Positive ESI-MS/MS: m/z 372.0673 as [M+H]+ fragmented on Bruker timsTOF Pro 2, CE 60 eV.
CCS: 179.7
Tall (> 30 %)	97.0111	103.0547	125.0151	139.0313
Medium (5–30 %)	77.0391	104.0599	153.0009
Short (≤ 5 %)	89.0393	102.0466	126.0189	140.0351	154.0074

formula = C16H18ClNO5S
smiles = O=C(O)C1CCS(=O)(=O)C12CN(C(=O)CCc1ccccc1Cl)C2
name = 2-[3-(2-chlorophenyl)propanoyl]-5,5-dioxo-5lambda6-thia-2-azaspiro[3.4]octane-8-carboxylic acid
